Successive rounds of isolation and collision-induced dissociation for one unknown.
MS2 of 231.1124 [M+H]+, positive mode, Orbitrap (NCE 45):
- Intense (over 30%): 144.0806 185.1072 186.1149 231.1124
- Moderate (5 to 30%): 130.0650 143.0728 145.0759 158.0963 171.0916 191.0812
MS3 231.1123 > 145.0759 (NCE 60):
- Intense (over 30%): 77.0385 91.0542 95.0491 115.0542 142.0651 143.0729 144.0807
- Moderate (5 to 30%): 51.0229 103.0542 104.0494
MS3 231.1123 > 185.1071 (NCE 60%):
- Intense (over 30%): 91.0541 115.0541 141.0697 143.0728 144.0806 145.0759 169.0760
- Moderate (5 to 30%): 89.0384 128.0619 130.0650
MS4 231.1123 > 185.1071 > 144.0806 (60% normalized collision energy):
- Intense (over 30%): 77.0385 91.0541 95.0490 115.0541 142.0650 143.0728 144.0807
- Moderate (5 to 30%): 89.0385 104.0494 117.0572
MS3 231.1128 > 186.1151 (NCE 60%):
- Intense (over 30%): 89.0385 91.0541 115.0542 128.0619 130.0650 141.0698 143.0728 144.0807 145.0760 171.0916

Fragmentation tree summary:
C13H15N2O2+ -(CH2O2)-> C12H13N2+ -(C2H3N)-> C10H10N+
C13H15N2O2+ -(CHO2)-> C12H14N2+
1. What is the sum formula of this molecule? C13H14N2O2
2. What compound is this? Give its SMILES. Cc1cc(C)n(-c2ccc(CC(=O)O)cc2)n1
